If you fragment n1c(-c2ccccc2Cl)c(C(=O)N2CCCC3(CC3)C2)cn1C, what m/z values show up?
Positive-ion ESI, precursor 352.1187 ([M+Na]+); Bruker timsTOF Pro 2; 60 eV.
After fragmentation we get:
  94.0663 -> 100 C6H8N+
  179.0337 -> 15
  182.0845 -> 60
Ion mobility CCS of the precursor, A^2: 183.1
